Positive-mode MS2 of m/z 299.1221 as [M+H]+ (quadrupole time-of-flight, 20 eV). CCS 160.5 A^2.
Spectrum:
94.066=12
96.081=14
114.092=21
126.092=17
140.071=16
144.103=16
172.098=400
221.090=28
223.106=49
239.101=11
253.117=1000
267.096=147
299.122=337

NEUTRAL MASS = 298.1140
FORMULA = C11H17F3N2O4
FRAGMENTS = 267.096 C10H14F3N2O3+; 253.117 C10H16F3N2O2+; 223.106 C9H14F3N2O+; 172.098 C8H14NO3+
SMILES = FC(F)(F)CNC(=O)CN1CCCC1(COC)C(=O)O
